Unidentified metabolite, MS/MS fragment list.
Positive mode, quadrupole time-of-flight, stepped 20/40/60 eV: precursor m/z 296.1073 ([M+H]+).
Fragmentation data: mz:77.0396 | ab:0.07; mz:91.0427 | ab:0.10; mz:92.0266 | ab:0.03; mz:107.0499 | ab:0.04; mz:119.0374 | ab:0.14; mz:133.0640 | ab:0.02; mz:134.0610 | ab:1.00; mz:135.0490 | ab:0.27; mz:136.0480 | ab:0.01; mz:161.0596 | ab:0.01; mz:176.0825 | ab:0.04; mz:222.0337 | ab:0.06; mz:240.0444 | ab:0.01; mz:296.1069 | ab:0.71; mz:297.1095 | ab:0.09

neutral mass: 295.0991
precursor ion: C13H18N3O3S+
formula: C13H17N3O3S
rdbe: 7
groups: methoxy; benzene ring
smiles: COc1ccc(-c2nc(S(=O)(=O)CC(C)C)n[nH]2)cc1
